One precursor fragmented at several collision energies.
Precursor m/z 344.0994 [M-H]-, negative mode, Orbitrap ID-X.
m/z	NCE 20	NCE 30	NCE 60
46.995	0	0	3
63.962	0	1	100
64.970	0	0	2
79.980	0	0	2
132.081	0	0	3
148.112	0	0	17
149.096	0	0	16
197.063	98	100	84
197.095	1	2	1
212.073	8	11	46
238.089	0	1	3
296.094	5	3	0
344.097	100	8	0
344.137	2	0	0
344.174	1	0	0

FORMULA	C15H23NO4S2
CLASS	Organic acids and derivatives > Carboxylic acids and derivatives > Amino acids, peptides, and analogues
SMILES	CSCCC(NS(=O)(=O)c1ccc(C(C)(C)C)cc1)C(=O)O
